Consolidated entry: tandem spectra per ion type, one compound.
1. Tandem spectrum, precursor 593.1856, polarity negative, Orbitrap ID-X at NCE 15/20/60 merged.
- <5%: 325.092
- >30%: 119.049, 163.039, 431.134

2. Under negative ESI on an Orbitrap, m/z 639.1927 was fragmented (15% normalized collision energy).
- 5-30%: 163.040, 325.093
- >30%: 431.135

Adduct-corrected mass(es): 594.1929 from 593.1856 as [M-H]-; 594.1945 from 639.1927 as [M+HCOO]-.
- Give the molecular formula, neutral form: C28H34O14
- Give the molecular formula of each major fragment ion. from the [M-H]- precursor, 431.134 C22H23O9-; 325.092 C15H17O8-; 163.039 C9H7O3-; 119.049 C8H7O-
- Structure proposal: O=C(C=Cc1ccc(OC2OC(CO)C(O)C(O)C2O)cc1)OCc1ccc(OC2OC(CO)C(O)C(O)C2O)cc1
- Best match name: Shancigusin I
